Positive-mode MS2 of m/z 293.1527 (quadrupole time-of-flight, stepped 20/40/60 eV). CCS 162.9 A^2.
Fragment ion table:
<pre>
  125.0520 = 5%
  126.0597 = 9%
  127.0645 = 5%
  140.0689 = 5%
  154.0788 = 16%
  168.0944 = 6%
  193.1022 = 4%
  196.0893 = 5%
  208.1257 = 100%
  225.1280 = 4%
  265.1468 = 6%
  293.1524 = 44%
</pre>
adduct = [M+H]+
formula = C13H17FN6O
smiles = CCc1ncnc(N2CCC(O)(Cn3ccnn3)C2)c1F
